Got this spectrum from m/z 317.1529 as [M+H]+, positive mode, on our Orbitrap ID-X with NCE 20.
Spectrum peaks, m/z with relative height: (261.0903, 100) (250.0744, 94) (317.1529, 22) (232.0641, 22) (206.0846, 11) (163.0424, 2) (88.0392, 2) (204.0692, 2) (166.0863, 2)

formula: C14H24N2O4S
smiles: CC(C)=CCNC(=O)N1CCOC2(CCS(=O)(=O)CC2)C1
